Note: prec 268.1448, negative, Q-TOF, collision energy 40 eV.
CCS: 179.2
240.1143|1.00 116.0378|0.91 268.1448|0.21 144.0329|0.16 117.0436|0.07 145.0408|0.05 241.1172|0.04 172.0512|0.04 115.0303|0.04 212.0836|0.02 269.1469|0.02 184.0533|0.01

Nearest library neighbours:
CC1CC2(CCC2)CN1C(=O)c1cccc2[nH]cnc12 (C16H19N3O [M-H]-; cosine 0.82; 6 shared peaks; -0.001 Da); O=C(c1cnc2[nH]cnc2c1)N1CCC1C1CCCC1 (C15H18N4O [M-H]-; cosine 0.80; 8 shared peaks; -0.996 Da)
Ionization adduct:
[M-H]-
Which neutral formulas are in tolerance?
C11H19F4N3 (+2.1 ppm), C16H19N3O (-2.7 ppm), C13H20FN3O2 (-7.0 ppm); 11 CHNOPSFCl formulas within 10 ppm
Elemental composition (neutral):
C16H19N3O
Write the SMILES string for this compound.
O=C(c1ccc2[nH]cnc2c1)N1CCCC1C1CCC1
